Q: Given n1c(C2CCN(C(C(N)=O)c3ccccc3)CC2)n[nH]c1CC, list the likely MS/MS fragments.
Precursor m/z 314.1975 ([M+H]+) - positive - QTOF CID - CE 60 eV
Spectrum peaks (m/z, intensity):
77.038 16 C6H5+
79.054 50 C6H7+
91.054 100 C7H7+
106.065 79 C7H8N+
124.087 32 C6H10N3+
136.087 33 C7H10N3+
138.103 16 C7H12N3+
150.103 18 C8H12N3+
164.118 44 C9H14N3+
179.130 19
